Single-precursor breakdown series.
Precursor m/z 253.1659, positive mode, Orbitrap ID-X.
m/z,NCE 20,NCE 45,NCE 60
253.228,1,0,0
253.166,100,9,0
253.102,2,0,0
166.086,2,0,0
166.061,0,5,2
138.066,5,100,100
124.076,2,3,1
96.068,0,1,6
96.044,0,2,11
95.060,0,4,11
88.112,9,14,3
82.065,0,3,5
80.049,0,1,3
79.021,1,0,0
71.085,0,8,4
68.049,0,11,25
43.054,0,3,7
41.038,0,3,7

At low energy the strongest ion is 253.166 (C12H21N4O2+), but at high energy 138.066 (C6H8N3O+) outgrows it.
What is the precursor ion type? [M+H]+. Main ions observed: 138.066 C6H8N3O+, 96.044 C5H6NO+, 88.112 C5H14N+, 68.049 C4H6N+. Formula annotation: C12H20N4O2. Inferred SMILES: CC(C)CCNC(=O)C1CCn2c(n[nH]c2=O)C1.
